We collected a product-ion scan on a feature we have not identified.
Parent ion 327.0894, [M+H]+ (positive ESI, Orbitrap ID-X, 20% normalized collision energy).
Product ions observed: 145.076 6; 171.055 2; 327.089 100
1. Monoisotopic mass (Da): 326.0822
2. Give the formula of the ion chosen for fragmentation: C18H16ClN2O2+
3. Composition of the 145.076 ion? C9H9N2+
4. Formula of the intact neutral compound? C18H15ClN2O2
5. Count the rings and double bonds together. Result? 12
6. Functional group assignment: amide, methoxy, benzene ring, pyridine, aryl chloride
7. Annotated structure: COc1ccc(Cl)cc1CC(=O)Nc1cncc2ccccc12
